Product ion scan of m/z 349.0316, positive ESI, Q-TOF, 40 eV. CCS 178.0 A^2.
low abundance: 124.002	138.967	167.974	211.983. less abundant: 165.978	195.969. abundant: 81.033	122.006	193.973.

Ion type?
[M+H]+
Molecular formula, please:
C15H12N2O4S2
Annotated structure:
C(OC(=O)c1csc(-c2cccs2)n1)C(=O)NCc1ccco1
